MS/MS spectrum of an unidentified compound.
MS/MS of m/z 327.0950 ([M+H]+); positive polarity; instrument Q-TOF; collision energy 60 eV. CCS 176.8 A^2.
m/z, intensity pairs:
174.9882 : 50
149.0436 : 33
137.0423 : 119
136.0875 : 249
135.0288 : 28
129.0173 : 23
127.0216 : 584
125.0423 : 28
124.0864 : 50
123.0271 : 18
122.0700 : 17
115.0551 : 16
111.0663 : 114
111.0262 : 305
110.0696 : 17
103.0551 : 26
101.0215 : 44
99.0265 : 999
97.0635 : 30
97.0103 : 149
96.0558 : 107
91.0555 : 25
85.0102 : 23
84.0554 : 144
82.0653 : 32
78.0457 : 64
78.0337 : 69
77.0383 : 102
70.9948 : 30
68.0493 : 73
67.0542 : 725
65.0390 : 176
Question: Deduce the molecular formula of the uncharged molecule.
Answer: C13H18N4O2S2
Question: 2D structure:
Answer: c1(S(=O)(=O)NCc2nnc(C)n2C2CC2)cc(C)c(C)s1
